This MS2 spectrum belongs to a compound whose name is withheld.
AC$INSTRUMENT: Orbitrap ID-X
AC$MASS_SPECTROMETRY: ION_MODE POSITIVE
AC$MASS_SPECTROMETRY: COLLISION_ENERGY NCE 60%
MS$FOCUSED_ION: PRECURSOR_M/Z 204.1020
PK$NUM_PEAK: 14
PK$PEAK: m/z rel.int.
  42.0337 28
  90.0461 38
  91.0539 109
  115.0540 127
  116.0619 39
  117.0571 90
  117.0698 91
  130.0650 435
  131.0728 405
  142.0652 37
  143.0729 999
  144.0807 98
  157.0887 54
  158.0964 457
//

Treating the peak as [M+H]+ leaves a neutral of 204.1020 - 1.0073 = 203.0947 Da.
Note: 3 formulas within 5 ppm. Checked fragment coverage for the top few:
C12H13NO2 +0.5 ppm, 100%
C5H13N7S -2.9 ppm, 1%
C7H14ClN5 +4.7 ppm, 1%
Fragment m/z 143.0729 (C10H9N+) is derivable from C12H13NO2 only; C5H13N7S lacks the atoms for it.
Looks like C12H13NO2 is the answer: fragments fit, +0.5 ppm, RDBE 7.
Working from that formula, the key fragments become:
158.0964 C11H12N+, loss of formic acid (or H2O + CO) (CH2O2)
157.0887 C11H11N+, loss of CH3O2
144.0807 C10H10N+, loss of C2H4O2
143.0729 C10H9N+, loss of C2H5O2
142.0652 C10H8N+, loss of C2H6O2
131.0728 C9H9N+, loss of C3H5O2
130.0650 C9H8N+, loss of C3H6O2 (methyl acetate or propionic acid); indolylmethyl (quinolinium)
117.0571 C8H7N+, loss of C4H7O2
115.0540 C9H7+, loss of C3H7NO2
All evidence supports C12H13NO2 with the connectivity C(C)(C(=O)O)c1cn(C)c2ccccc12.
